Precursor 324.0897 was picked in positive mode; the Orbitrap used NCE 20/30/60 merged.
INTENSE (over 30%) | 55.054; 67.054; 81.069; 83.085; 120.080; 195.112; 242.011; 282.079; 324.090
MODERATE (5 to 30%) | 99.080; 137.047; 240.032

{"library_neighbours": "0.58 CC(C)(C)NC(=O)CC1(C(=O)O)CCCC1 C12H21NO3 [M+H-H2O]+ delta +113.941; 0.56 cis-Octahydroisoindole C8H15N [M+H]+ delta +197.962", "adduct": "[M+H]+", "candidate_formulas": "C17H14N3O2P (+0.2 ppm), C15H17NO5S (-1.0 ppm), C11H13F4N5S (-1.1 ppm), C9H16F3NO8 (-1.2 ppm); 30 CHNOPSFCl formulas within 5 ppm", "formula": "C15H17NO5S", "smiles": "OC(=O)c1cc(NC(=O)CC2C=CCC2)cc(S(C)(=O)=O)c1"}
